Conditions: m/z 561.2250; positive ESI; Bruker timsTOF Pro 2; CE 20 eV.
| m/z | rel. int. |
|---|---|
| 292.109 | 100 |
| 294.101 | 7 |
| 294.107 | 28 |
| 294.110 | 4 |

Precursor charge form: [2M+Na]+
Identify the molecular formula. C14H20ClNO2
Annotated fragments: 292.109 C14H20ClNNaO2+
